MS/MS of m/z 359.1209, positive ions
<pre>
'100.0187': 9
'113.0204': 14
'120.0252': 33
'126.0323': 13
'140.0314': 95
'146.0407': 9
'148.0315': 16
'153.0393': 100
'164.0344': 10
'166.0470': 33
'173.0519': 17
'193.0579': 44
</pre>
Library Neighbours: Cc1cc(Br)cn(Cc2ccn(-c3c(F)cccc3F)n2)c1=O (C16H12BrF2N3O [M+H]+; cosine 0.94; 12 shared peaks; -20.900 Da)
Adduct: [M+H]+
Neutral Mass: 358.1129
Candidate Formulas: C19H16F2N2O3 (+2.0 ppm), C15H20F5O2P (+4.2 ppm), C17H24FO3PS (-8.8 ppm); 100 CHNOPSFCl formulas within 10 ppm
Formula: C19H16F2N2O3
Fragments: 193.0579 C10H7F2N2+; 113.0204 C6H3F2+
Groups: benzene ring; pyrazole; aryl fluoride
Smiles: Fc1cccc(F)c1-n1ccc(COc2ccc3c(c2)OCCCO3)n1
Instrument: Bruker timsTOF Pro 2
Collision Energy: 60 eV
Ccs: 182.8
